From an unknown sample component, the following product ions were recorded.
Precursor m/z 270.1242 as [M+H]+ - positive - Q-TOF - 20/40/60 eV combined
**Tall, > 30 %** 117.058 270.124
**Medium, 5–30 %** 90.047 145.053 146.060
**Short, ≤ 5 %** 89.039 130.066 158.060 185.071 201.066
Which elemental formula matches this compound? C15H15N3O2
Which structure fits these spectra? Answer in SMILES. CCCc1nc(COc2ccc3ncccc3c2)no1
